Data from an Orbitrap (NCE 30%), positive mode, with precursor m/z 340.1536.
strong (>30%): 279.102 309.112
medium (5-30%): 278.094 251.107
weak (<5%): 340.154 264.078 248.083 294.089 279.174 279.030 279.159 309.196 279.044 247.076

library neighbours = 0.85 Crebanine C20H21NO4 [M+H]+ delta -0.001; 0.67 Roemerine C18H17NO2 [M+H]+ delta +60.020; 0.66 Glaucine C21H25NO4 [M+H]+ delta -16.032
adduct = [M+H]+
formula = C20H21NO4
neutral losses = CH5N (methylamine) to 309.112
name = L-dicentrine
smiles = COc1cc2c(cc1OC)-c1c3c(cc4c1C(C2)N(C)CC4)OCO3
reported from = Stephania pierrei, Stephania abyssinica and 25 more
